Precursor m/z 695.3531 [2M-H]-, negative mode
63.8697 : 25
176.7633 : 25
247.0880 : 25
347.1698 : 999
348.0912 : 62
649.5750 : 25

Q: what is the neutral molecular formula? C17H24N4O4
Functional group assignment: amide, methoxy, morpholine, pyrazole, pyrimidine
What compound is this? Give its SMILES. COCC1CN(C(=O)Cc2c(C)[nH]c3ccnn3c2=O)CC(C)(C)O1
What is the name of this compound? 6-{2-[6-(methoxymethyl)-2,2-dimethylmorpholin-4-yl]-2-oxoethyl}-5-methyl-4H,7H-pyrazolo[1,5-a]pyrimidin-7-one
Which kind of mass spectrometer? Bruker timsTOF Pro 2
CE: 20 eV
CCS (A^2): 251.5
